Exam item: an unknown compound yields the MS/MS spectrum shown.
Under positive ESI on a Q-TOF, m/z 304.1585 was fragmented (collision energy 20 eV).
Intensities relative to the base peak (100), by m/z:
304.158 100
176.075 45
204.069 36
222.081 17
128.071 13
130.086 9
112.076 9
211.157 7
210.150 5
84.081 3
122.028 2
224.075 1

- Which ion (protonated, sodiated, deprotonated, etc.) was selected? [M+H]+
- Computed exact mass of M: 303.1504
- What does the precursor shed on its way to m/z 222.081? C6H10
- MolecularFormula: C14H25NO4S
- Report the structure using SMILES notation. CCS(=O)(=O)N1CCC(C(=O)OC2CCCCC2)CC1
- Exam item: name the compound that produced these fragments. cyclohexyl 1-(ethanesulfonyl)piperidine-4-carboxylate
